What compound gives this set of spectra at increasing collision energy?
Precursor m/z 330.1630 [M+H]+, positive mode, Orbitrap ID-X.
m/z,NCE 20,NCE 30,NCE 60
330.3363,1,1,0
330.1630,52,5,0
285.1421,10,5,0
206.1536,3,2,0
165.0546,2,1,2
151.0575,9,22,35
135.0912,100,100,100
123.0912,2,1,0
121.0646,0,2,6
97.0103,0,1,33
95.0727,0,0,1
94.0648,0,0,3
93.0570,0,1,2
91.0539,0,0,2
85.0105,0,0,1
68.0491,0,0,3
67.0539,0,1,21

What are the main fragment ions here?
151.0575 C9H11S+, 135.0912 C8H11N2+, 97.0103 C5H5S+, 67.0539 C5H7+
Molecular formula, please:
C18H23N3OS
SMILES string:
Cn1nc(CNC(=O)C2(c3cccs3)CCCC2)cc1C1CC1
